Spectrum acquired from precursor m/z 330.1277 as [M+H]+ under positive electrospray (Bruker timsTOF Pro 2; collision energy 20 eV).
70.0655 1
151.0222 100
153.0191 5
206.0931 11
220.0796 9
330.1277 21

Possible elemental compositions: C8H21FN7O2PS (+1.6 ppm), C17H19N3O2S (+1.9 ppm), C16H24ClNO2S (-3.7 ppm), C10H19F3N5O2P (-7.4 ppm); 54 CHNOPSFCl formulas within 10 ppm
Elemental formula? C17H19N3O2S
Anyone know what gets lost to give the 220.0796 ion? C5H6N2O
Give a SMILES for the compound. O=C(c1cc2c(s1)CCC2)N1CCCC1c1noc(C2CC2)n1
